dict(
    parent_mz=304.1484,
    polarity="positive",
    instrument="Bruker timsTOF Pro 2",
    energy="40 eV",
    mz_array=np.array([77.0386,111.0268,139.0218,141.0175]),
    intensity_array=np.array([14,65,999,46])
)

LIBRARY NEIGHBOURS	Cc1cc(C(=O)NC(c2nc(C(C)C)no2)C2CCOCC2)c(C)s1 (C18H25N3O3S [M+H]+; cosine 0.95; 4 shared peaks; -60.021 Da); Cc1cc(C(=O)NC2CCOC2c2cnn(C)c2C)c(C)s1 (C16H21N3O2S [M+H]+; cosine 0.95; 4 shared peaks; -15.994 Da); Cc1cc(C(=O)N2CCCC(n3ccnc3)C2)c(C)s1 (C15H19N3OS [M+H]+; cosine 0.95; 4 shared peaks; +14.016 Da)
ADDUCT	[M+H]+
FORMULA	C16H21N3OS
FRAGMENTS	139.0218 C7H7OS+; 111.0268 C6H7S+
SMILES	Cc1cc(C(=O)N2CCCC(n3ccnc3C)C2)c(C)s1
